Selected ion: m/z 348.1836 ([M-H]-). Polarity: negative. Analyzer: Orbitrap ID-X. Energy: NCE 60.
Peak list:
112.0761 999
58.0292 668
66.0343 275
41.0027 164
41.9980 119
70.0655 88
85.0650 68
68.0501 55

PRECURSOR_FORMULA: C20H22N5O-. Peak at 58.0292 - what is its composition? C2H4NO-. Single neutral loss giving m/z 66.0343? C16H18N4O. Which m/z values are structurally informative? 41.9980 = cyanate. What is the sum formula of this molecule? C20H23N5O. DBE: 12. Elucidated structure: N(CC1CC1)C(=O)CCNc1c(-c2ccc(C)cc2)nc2cnccn12. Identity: N-(CYCLOPROPYLMETHYL)-3-{[2-(4-METHYLPHENYL)IMIDAZO[1,2-A]PYRAZIN-3-YL]AMINO}PROPANAMIDE.
